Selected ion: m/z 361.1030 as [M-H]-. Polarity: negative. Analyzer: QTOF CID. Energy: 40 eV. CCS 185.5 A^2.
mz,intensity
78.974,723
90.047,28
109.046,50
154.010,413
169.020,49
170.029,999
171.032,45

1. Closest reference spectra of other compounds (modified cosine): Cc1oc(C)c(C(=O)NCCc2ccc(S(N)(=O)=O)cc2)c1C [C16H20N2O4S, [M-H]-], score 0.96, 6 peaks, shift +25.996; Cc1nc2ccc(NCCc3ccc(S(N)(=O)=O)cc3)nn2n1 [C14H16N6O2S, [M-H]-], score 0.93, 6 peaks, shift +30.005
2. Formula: C18H19FN2O3S
3. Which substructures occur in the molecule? amide; sulfonamide; benzene ring; aryl fluoride
4. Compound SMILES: NS(=O)(=O)c1ccc(CC(=O)NC2CCCc3ccc(F)cc32)cc1
5. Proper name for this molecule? N-[(1R)-7-fluoro-1,2,3,4-tetrahydronaphthalen-1-yl]-2-(4-sulfamoylphenyl)acetamide
